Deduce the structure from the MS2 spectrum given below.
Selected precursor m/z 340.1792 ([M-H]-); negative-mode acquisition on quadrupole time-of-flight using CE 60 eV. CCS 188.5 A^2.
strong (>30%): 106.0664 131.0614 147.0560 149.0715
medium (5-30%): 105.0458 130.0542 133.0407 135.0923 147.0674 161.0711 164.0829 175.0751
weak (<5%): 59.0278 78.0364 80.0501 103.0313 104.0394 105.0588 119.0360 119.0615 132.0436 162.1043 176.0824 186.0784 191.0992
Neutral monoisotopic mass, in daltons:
341.1852
PRECURSOR_FORMULA:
C18H22N5O2-
Major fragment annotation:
147.0560 C8H7N2O-; 131.0614 C8H7N2-; 106.0664 C7H8N-
Looking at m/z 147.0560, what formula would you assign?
C8H7N2O-
Identify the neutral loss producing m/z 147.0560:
C10H15N3O
State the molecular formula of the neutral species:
C18H23N5O2
rdbe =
10
Groups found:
amide, pyrrolidine, pyrazole
Which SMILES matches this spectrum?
Cc1c(C2CN(C(=O)c3[nH]ccc3C3CC3)CC2C(N)=O)cnn1C
